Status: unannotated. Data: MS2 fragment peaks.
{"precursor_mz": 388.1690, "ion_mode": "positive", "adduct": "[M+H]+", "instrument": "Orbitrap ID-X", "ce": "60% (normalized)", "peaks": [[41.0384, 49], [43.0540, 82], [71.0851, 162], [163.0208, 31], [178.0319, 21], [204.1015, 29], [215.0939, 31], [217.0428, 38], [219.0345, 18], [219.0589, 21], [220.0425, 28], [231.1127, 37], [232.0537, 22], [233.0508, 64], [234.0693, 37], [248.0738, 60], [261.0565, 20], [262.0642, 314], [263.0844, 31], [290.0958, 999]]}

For [M+H]+ the neutral molecule weighs 388.1690 - 1.0073 = 387.1617.
48 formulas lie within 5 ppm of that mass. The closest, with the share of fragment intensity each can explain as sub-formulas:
C20H25N3O3S +0.2 ppm, 100%
C12H21N9O6 +0.6 ppm, 97%
C10H23F2N9O3S +1.2 ppm, 95%
C15H26ClN7OS +2.4 ppm, 97%
C14H26N7O2PS +2.8 ppm, 100%
Result: C20H25N3O3S (+0.2 ppm, RDBE 10). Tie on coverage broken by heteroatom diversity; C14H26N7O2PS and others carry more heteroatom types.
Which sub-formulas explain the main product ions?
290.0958 C14H16N3O2S+, loss of C6H10O
262.0642 C12H12N3O2S+, loss of C8H14O
233.0508 C12H11NO2S+, loss of C8H15N2O
217.0428 C11H9N2OS+, loss of C9H17NO2
71.0851 C5H11+, loss of C15H15N3O3S
43.0540 C3H7+, loss of C17H19N3O3S
41.0384 C3H5+, loss of C17H21N3O3S
All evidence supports C20H25N3O3S with the connectivity CCC(CC)C(=O)Nc1nc(-c2ccc3c(c2)N(CC)C(=O)CO3)c(C)s1.
